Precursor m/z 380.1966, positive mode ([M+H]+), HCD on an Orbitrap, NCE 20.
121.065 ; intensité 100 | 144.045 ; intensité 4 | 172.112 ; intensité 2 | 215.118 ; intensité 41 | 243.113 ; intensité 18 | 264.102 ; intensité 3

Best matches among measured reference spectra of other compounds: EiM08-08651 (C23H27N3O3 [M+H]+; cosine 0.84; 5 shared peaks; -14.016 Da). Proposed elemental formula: C22H25N3O3. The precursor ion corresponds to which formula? C22H26N3O3+. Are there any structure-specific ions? 121.065 = methoxybenzyl. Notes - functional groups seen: amide, methoxy, benzene ring, indole. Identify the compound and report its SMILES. COc1ccc(CNC(=O)C(NC(=O)c2cc3ccccc3[nH]2)C(C)C)cc1. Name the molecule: EiM08-08769.
